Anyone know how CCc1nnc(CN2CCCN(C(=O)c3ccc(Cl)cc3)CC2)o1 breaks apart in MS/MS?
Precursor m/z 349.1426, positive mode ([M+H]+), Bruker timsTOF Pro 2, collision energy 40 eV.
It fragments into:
138.995 29 C7H4ClO+
196.053 8 C10H11ClNO+
208.053 100 C11H11ClNO+
251.095 3 C13H16ClN2O+
CCS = 183.5
